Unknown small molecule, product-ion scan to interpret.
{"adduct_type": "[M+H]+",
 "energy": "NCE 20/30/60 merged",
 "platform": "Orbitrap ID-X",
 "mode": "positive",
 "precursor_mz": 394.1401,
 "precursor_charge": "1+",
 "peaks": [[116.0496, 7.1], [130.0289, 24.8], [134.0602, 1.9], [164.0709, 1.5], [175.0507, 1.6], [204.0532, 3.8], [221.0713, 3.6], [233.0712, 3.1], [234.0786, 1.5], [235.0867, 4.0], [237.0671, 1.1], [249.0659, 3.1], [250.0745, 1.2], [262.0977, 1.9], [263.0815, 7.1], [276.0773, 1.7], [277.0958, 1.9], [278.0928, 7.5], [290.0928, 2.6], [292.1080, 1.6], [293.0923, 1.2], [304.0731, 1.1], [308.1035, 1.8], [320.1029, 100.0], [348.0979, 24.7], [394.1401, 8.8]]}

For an [M+H]+ ion, the uncharged species has mass 394.1401 - 1.0073 = 393.1328 Da.
Tolerance 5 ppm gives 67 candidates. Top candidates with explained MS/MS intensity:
C12H21FN7O5P +0.6 ppm, 98%
C21H19N3O5 +0.9 ppm, 99%
C11H17F2N9O5 +1.9 ppm, 98%
Tied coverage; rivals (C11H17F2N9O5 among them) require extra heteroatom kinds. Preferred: C21H19N3O5, +0.9 ppm, RDBE 14.
Identify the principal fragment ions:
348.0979 C19H14N3O4+, loss of ethanol (C2H6O)
320.1029 C18H14N3O3+, loss of C3H6O2 (methyl acetate or propionic acid)
278.0928 C16H12N3O2+, loss of C5H8O3
263.0815 C16H11N2O2+, loss of C5H9NO3
235.0867 C15H11N2O+, loss of C6H9NO4
221.0713 C14H9N2O+, loss of C7H11NO4
204.0532 C10H8N2O3+, loss of C11H12NO2
130.0289 C8H4NO+, loss of C13H16N2O4
116.0496 C8H6N+, loss of C13H14N2O5
Bond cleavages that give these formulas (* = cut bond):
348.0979 *C(=O)Cn1nc(-c2ccc3c(c2)N(C)C(=O)CO3)c2ccccc2c1=O
320.1029 *Cn1nc(-c2ccc3c(c2)N(C)C(=O)CO3)c2ccccc2c1=O
204.0532 *OC(=O)Cn1nc(*)c2ccccc2c1=O
The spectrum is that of ethyl (4-(4-methyl-3-oxo-3,4-dihydro-2H-1,4-benzoxazin-6-yl)-1-oxo-2(1H)-phthalazinyl)acetate, C21H19N3O5, SMILES CN1C(=O)COc2ccc(-c3nn(CC(=O)OCC)c(=O)c4ccccc34)cc21.
